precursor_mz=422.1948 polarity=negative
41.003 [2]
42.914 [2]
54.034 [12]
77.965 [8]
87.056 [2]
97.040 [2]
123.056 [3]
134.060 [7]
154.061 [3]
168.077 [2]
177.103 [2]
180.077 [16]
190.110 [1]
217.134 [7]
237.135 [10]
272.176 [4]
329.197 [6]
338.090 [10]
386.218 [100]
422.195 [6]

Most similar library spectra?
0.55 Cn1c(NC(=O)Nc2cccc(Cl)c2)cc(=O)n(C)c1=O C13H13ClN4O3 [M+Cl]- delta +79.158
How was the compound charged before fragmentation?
[M+Cl]-
What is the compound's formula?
C20H29N5O3
Main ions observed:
386.218 C20H28N5O3-; 180.077 C8H10N3O2-; 54.034 C3H4N-
Loss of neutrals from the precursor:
ClH (hydrogen chloride) to 386.218
Sum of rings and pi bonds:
9
Chemical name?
urapidil
Write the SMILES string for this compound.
COc1ccccc1N1CCN(CCCNc2cc(=O)n(C)c(=O)n2C)CC1
MS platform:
Orbitrap ID-X, MSn scans merged into one pseudo-MS2
CE:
stepped or merged NCE 15/20/40/60
